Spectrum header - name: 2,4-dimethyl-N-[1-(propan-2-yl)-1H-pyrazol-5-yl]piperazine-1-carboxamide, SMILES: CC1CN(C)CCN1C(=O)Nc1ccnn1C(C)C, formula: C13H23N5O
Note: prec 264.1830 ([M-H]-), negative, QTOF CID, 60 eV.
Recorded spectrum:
Tall (30-100%): 82.042 [C3H4N3-],108.020 [C4H2N3O-]. Medium (5-30%): 107.013 [C4HN3O-],134.075.
